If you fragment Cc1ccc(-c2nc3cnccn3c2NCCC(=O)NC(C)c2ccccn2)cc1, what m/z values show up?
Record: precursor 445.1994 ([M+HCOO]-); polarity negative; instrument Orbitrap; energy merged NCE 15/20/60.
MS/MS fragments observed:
over 30%: m/z 399.1935,44.9979,163.0877
5 to 30%: m/z 223.0987,147.0565,148.0642,92.0504
up to 5%: m/z 84.0453,58.0296,145.0772
